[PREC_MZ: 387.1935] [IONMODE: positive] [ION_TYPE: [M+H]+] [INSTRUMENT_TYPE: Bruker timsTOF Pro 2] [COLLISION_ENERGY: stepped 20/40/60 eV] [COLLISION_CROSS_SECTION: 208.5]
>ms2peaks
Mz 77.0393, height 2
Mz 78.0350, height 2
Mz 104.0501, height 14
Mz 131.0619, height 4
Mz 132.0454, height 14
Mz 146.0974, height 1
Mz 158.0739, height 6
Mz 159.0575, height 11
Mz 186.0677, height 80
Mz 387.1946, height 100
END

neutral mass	386.1855
precursor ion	C22H23N6O+
fragments	186.0677 C10H8N3O+; 132.0454 C8H6NO+; 104.0501 C7H6N+
diagnostic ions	77.0393 = phenyl
formula	C22H22N6O
name	N-[1-(2,5-dimethylphenyl)-5-methyl-1H-pyrazol-4-yl]-2-methyl-4-(1H-1,2,4-triazol-1-yl)benzamide
smiles	Cc1ccc(C)c(-n2ncc(NC(=O)c3ccc(-n4cncn4)cc3C)c2C)c1
